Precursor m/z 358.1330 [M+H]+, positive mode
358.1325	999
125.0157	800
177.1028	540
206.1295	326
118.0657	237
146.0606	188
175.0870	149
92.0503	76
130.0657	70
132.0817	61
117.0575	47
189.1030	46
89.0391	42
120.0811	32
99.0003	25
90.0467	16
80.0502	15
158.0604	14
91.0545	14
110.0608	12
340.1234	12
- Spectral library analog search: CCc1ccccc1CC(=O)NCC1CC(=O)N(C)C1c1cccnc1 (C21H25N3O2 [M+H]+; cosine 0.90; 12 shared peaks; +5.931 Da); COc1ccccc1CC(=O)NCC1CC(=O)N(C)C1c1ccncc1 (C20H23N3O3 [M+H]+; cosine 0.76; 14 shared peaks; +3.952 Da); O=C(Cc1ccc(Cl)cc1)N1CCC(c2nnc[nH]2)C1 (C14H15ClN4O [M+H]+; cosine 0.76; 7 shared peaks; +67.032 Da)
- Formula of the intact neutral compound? C19H20ClN3O2
- What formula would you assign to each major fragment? 206.1295 C11H16N3O+, 177.1028 C10H13N2O+, 125.0157 C7H6Cl+
- Substructures: amide; lactam; benzene ring; pyridine; aryl chloride
- Report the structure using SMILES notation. CN1C(=O)CC(CNC(=O)Cc2ccccc2Cl)C1c1cccnc1
- Which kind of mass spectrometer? Bruker timsTOF Pro 2
- Energy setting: 20/40/60 eV combined
- CCS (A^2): 182.7
